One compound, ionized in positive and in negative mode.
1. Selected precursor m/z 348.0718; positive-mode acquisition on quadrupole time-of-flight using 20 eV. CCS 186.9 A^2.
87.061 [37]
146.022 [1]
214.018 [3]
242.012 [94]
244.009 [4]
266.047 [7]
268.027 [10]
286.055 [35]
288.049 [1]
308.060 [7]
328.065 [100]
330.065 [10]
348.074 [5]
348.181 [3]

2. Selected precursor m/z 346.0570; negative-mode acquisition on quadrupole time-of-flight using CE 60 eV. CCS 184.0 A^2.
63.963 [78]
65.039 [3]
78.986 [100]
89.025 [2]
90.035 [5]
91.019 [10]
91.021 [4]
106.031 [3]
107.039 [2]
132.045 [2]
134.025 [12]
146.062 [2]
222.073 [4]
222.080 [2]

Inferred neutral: 347.0645 from 348.0718 as [M+H]+; 347.0643 from 346.0570 as [M-H]-
Q: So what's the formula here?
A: C14H15F2NO5S
Q: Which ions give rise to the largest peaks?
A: from the [M+H]+ precursor, 330.065 C14H14F2NO4S+, 328.065 C14H15FNO5S+, 286.055 C12H13FNO4S+, 242.012 C9H8NO5S+, 87.061 C5H8F+
Q: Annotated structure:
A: CS(=O)(=O)c1cc(NC(=O)CC2CC(F)(F)C2)cc(C(=O)O)c1
